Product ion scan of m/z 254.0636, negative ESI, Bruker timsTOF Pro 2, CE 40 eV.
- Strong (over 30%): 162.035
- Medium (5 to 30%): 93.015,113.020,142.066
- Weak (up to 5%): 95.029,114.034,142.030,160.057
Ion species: [M-H]-
Which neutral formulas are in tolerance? C12H11F2NO3 (+0.7 ppm), C7H14FN3O4S (+7.7 ppm), C10H8F3N5 (-9.0 ppm); 18 CHNOPSFCl formulas within 10 ppm
Give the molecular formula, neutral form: C12H11F2NO3
Product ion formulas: 113.020 C6H3F2-, 93.015 C6H2F-
Putative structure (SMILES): O=C(O)C1CCCN1C(=O)c1cccc(F)c1F
